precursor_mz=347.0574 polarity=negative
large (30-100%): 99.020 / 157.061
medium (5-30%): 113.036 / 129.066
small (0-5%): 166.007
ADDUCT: [M-H]-
FORMULA: C14H18Cl2N2O4
FRAGMENTS: 166.007 C8H5ClNO-, 157.061 C6H9N2O3-, 129.066 C5H9N2O2-, 113.036 C4H5N2O2-
RDBE: 6
SMILES: CC(O)CNC(=O)C(NC(=O)c1cc(Cl)ccc1Cl)C(C)O
INSTRUMENT: Bruker timsTOF Pro 2
COLLISION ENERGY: 40 eV
CCS: 177.0
